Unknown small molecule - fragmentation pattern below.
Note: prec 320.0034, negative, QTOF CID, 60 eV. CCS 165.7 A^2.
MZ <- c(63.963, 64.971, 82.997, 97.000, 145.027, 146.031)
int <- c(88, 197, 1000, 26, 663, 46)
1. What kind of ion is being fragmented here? [M-H]-
2. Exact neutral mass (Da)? 321.0105
3. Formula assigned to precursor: C12H9F3NO2S2-
4. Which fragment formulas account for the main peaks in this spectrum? 145.027 C7H4F3-, 64.971 HO2S-, 63.963 O2S-
5. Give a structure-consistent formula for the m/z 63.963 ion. O2S-
6. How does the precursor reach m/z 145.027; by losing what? C5H5NO2S2
7. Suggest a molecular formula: C12H10F3NO2S2
8. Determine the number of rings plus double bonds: 7
9. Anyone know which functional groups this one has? sulfonamide, benzene ring, thiophene, trifluoromethyl
10. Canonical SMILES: FC(F)(F)c1ccc(CNS(=O)(=O)c2cccs2)cc1
11. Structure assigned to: N-{[4-(trifluoromethyl)phenyl]methyl}thiophene-2-sulfonamide
